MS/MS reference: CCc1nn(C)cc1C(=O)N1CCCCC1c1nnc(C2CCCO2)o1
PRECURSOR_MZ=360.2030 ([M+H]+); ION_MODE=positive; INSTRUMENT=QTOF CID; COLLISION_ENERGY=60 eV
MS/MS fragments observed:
Dominant, > 30 % at m/z 137.072 [C7H9N2O+].
Intermediate, 5–30 % at m/z 82.029 [C4H4NO+], 92.051 [C6H6N+], 109.077 [C6H9N2+], 122.049.
Minor, ≤ 5 % at m/z 68.050 [C4H6N+], 82.066 [C5H8N+], 83.061 [C4H7N2+], 94.053 [C5H6N2+], 96.045 [C5H6NO+], 119.061 [C7H7N2+].
